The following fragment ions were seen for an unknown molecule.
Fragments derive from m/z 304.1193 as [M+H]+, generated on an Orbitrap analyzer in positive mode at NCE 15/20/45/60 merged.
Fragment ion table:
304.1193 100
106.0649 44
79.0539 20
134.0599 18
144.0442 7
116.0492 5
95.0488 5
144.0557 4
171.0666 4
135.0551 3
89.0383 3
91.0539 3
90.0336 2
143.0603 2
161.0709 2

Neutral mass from [M+H]+: 304.1193 - 1.0073 = 303.1120 Da.
Candidates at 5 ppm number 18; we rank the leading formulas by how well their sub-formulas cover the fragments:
C17H13N5O 0.0 ppm, 100%
C14H14FN5O2 -3.7 ppm, 100%
C9H15ClFN9 -0.9 ppm, 88%
Tied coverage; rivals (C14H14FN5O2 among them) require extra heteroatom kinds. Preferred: C17H13N5O, 0.0 ppm, RDBE 14.
Given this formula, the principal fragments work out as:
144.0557 C8H6N3+, loss of C9H8N2O
144.0442 C9H6NO+, loss of C8H8N4
95.0488 C6H7O+, loss of C11H7N5
79.0539 C6H7+, loss of C11H7N5O
Here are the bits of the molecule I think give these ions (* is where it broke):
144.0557 *c1ccc(-n2cncn2)cc1
95.0488 *Oc1ccc(*)cc1
79.0539 *c1ccc(*)cc1
Spectrum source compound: n1cnc(Oc2ccc(-n3cncn3)cc2)c2cc(C)ccc12, C17H13N5O.
